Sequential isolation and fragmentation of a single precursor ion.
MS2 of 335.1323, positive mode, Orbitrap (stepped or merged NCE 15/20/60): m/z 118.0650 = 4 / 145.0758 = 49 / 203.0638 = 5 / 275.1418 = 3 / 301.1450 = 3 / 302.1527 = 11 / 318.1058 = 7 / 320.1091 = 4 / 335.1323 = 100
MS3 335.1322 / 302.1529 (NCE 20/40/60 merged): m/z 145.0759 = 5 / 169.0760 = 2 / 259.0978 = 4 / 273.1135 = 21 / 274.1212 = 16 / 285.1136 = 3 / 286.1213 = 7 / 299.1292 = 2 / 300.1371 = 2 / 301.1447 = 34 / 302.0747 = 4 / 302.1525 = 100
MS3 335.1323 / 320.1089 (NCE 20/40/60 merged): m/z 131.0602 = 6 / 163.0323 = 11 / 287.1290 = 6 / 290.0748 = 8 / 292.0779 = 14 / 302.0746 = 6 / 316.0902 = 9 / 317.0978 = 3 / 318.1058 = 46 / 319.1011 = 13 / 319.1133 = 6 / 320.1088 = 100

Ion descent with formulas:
C19H19N4S+, minus HS gives C19H18N4+
C19H19N4S+, minus CH3 gives C18H16N4S+
adduct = [M+H]+
formula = C19H18N4S
smiles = c1(C)ccc2nc(CSc3nc4c(cc3C#N)CCCC4)[nH]c2c1
